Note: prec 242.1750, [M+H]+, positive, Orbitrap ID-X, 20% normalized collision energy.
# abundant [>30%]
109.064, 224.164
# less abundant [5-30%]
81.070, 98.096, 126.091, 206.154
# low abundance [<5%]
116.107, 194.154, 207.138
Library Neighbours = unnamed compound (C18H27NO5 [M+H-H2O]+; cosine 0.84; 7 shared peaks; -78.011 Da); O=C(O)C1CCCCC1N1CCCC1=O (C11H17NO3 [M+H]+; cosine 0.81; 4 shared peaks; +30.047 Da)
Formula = C13H23NO3
Neutral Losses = H2O (water) to 224.164, H4O2 (two waters) to 206.154
Smiles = CC=CC=C(C)C(=O)NC(CO)C(C)(O)CC
